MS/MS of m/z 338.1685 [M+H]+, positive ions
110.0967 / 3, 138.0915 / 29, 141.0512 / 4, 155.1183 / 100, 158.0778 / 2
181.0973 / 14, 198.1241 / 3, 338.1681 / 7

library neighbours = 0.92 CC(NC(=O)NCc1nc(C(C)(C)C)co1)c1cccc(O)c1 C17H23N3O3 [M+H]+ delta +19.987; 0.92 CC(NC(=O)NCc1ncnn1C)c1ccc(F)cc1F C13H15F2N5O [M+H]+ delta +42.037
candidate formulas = C9H23ClF3N7O (+2.2 ppm), C17H21F2N3O2 (+3.1 ppm), C17H24FN3OS (-3.5 ppm), C10H18F3N9O (+7.7 ppm), C22H21F2N (-8.8 ppm); 35 CHNOPSFCl formulas within 10 ppm
formula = C17H21F2N3O2
fragments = 181.0973 C9H13N2O2+, 155.1183 C8H15N2O+, 141.0512 C8H7F2+, 138.0915 C8H12NO+
smiles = CC(NC(=O)NCc1nc(C(C)(C)C)co1)c1cccc(F)c1F
instrument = Bruker timsTOF Pro 2
collision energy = 20 eV
